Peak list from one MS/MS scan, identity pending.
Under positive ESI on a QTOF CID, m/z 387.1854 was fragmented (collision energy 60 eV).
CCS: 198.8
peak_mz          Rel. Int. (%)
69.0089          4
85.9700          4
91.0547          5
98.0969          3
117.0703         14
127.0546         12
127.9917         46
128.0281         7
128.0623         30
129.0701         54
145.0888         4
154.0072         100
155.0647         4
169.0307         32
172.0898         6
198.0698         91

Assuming [M+H]+, what neutral mass results? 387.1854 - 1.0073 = 386.1781 Da.
Entry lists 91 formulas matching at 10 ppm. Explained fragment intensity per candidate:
C20H26N4O2S +1.2 ppm, 100%
C17H27FN4O3S -1.7 ppm, 100%
C18H28FN2O4P +2.7 ppm, 98%
C15H27ClN8S +3.4 ppm, 98%
C17H24F2N4O4 +4.0 ppm, 98%
Tied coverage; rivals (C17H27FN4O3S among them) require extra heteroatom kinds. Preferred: C20H26N4O2S, +1.2 ppm, RDBE 10.
Observed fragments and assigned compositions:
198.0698 C8H12N3OS+, loss of C12H15NO
154.0072 C5H4N3OS+, loss of C15H23NO
129.0701 C10H9+, loss of C10H18N4O2S
128.0623 C10H8+, loss of C10H19N4O2S
127.9917 C3H2N3OS+, loss of C17H25NO
Here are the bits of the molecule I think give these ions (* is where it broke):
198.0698 *C(=O)Nc1nnc(C(CC)CC)s1
129.0701 *CC1(*)CCc2ccccc21
128.0623 *CC1(*)CCc2ccccc21
127.9917 *C(=O)Nc1nnc(*)s1
Output: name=N-[5-(pentan-3-yl)-1,3,4-thiadiazol-2-yl]-2,3-dihydrospiro[indene-1,2'-morpholine]-4'-carboxamide; formula=C20H26N4O2S; smiles=CCC(CC)c1nnc(NC(=O)N2CCOC3(CCc4ccccc43)C2)s1
